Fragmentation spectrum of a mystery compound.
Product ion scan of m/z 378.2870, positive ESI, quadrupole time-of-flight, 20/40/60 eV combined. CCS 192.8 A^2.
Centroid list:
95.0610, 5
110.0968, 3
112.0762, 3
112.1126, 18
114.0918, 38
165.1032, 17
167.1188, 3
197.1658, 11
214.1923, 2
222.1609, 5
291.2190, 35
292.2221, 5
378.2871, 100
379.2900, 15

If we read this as [M+H]+, the neutral should be 378.2870 - 1.0073 = 377.2797 Da.
Formula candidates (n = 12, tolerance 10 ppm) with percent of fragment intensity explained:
C20H35N5O2 +1.7 ppm, 87%
C18H40N3O3P -2.7 ppm, 68%
C15H36ClN9 +4.0 ppm, 82%
C15H33F2N9 -7.9 ppm, 66%
C18H34F3N5 +8.2 ppm, 75%
C15H36ClN9 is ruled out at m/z 167.1188, a fragment that C20H35N5O2 explains as C9H15N2O+.
Formula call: C20H35N5O2 | +1.7 ppm | RDBE 6
Annotated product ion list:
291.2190 C16H27N4O+, loss of morpholine (C4H9NO)
222.1609 C12H20N3O+, loss of C8H16N2O
197.1658 C11H21N2O+, loss of C9H15N3O
167.1188 C9H15N2O+, loss of C11H21N3O
165.1032 C9H13N2O+, loss of C11H23N3O
114.0918 C6H12NO+, loss of C14H24N4O
112.1126 C7H14N+, loss of C13H22N4O2
95.0610 C5H7N2+, loss of C15H29N3O2
Annotated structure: N-[(2R,3S)-2-(1-methyl-1H-pyrazol-4-yl)oxan-3-yl]-1-[2-(morpholin-4-yl)ethyl]piperidin-4-amine (C20H35N5O2), C1CC(NC2CCCOC2c2cnn(C)c2)CCN1CCN1CCOCC1
